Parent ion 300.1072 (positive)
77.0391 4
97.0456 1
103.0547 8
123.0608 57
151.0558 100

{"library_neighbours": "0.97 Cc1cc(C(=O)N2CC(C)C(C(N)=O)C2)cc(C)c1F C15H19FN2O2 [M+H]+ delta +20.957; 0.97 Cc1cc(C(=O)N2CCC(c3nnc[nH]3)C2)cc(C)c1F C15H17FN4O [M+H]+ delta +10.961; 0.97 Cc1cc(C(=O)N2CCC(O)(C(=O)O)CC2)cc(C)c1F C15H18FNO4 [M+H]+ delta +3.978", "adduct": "[M+H]+", "formula": "C14H18FNO3S", "name": "N-[(1,1-dioxo-1lambda6-thiolan-2-yl)methyl]-4-fluoro-2,6-dimethylbenzamide", "smiles": "Cc1cc(F)cc(C)c1C(=O)NCC1CCCS1(=O)=O", "instrument": "Bruker timsTOF Pro 2", "collision_energy": "40 eV", "ccs": "164.0"}
